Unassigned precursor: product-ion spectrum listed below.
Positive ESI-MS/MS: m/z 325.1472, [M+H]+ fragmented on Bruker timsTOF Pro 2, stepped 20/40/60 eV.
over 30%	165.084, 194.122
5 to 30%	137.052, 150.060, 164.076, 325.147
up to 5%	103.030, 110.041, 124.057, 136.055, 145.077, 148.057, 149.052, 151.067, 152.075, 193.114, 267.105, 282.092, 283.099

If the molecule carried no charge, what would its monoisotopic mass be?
324.1386
Precursor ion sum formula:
C18H18FN4O+
Assign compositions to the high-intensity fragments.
194.122 C11H15FN2+, 165.084 C9H10FN2+, 150.060 C8H7FN2+
Determine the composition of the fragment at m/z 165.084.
C9H10FN2+
Assign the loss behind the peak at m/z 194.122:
C7H3N2O
Assigned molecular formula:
C18H17FN4O
Proposed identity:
6-(7-fluoro-4-propyl-1,2,3,4-tetrahydroquinoxaline-1-carbonyl)pyridine-3-carbonitrile
What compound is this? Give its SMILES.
CCCN1CCN(C(=O)c2ccc(C#N)cn2)c2cc(F)ccc21
